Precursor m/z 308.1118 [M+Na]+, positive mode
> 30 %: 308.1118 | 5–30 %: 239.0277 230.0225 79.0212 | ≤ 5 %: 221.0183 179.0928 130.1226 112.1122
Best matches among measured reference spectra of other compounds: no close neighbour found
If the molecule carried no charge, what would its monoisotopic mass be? 285.1226
Candidate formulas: C14H15N5O2 (0.0 ppm), C11H19ClF3N3 (+2.2 ppm), C11H24FNO2S2 (-2.3 ppm), C13H19NO6 (+4.7 ppm); 11 CHNOPSFCl formulas within 5 ppm
What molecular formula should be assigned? C14H15N5O2
Top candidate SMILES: C(c1nc(-c2cccn3ncnc23)no1)C1(COC)CC1
Which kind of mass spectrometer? Orbitrap ID-X
CE: 20% (normalized)
